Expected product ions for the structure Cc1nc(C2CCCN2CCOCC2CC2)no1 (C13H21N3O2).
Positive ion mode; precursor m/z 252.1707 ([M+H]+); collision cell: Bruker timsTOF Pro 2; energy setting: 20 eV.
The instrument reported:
strong (>30%): 168.139 [C10H18NO+]
medium (5-30%): 98.097 [C6H12N+] 114.092 [C6H12NO+] 252.171 [C13H22N3O2+]
weak (<5%): 180.114 [C9H14N3O+]
Ion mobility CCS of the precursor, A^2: 157.7
